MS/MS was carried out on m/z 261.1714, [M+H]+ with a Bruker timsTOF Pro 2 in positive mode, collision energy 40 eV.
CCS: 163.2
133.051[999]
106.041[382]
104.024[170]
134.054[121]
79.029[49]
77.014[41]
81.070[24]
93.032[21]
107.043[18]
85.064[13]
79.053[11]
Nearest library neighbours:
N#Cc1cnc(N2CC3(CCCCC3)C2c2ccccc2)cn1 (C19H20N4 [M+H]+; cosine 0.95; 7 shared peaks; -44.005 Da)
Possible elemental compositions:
C14H20N4O (+1.6 ppm), C13H25ClN2O (-5.4 ppm), C9H20F4N4 (+6.6 ppm), C13H24O5 (+6.7 ppm); 8 CHNOPSFCl formulas within 10 ppm
Which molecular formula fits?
C14H20N4O
Structural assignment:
CC(C)(C)C1OCCC1CNc1cnc(C#N)cn1
